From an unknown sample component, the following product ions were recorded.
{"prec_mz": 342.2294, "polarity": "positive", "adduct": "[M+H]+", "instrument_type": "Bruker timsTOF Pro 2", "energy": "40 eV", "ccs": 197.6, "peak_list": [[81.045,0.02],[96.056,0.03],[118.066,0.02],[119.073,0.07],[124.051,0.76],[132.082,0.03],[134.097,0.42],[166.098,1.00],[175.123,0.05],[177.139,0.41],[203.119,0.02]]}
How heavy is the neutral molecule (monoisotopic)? 341.2216
Assign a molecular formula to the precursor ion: C19H28N5O+
Can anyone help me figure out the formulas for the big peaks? 166.098 C8H12N3O+, 134.097 C9H12N+, 124.051 C5H6N3O+
Interpret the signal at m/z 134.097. C9H12N+
Best-fit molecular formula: C19H27N5O
Functional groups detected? aniline nitrogen; urea; benzene ring; piperazine; pyrazole
Predicted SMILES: Cc1ccccc1N1CCN(C(=O)Nc2cn(C)nc2C(C)C)CC1
